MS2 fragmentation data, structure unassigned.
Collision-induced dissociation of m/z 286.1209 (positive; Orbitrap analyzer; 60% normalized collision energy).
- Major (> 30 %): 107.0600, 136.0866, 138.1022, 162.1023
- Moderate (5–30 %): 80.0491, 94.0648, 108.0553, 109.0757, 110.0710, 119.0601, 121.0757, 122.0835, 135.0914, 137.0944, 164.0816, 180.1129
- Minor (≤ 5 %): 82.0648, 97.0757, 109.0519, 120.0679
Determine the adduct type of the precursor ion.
[M+H]+
Which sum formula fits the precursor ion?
C12H20N3O3S+
Fragment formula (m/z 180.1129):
C9H14N3O+
Assigned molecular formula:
C12H19N3O3S
Number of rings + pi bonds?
5
2D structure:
CC(C)S(=O)(=O)CC(=O)Nc1c2c(nn1C)CCC2
